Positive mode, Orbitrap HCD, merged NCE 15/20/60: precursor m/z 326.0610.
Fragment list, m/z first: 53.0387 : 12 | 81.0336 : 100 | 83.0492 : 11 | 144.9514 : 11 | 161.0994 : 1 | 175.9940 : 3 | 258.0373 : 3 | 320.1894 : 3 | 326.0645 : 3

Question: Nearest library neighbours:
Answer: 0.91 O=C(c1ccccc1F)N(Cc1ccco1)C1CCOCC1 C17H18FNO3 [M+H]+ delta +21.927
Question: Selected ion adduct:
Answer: [M+H]+
Question: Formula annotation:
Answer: C15H16ClNO3S
Question: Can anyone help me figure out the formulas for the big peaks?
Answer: 144.9514 C5H2ClOS+; 83.0492 C5H7O+; 81.0336 C5H5O+; 53.0387 C4H5+
Question: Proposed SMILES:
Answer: O=C(c1ccc(Cl)s1)N(Cc1ccco1)C1CCOCC1
